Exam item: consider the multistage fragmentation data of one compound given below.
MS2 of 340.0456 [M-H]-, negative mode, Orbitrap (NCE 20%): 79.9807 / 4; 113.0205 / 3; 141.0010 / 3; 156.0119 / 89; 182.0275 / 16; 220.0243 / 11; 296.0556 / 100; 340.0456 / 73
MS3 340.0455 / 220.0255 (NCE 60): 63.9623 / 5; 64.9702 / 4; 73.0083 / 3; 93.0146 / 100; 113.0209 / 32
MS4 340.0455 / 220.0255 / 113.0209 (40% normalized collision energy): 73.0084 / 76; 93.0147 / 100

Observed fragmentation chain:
C15H12F2NO4S-, minus C7H4O2 gives C8H8F2NO2S-, minus C2H5NO2S gives C6H3F2-
{"formula": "C15H13F2NO4S", "smiles": "CC(NS(=O)(=O)c1cccc(C(=O)O)c1)c1cc(F)ccc1F"}
